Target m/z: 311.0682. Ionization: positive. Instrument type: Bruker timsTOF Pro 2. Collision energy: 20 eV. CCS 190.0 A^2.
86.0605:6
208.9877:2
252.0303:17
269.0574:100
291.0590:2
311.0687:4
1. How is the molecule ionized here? [M+H]+
2. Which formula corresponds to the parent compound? C11H13F3N2O3S
3. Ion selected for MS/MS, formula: C11H14F3N2O3S+
4. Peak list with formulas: 269.0574 C9H12F3N2O2S+; 252.0303 C9H9F3NO2S+; 86.0605 C4H8NO+
5. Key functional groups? amide; sulfonamide; benzene ring; trifluoromethyl
6. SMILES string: CC(=O)NCCNS(=O)(=O)c1cccc(C(F)(F)F)c1
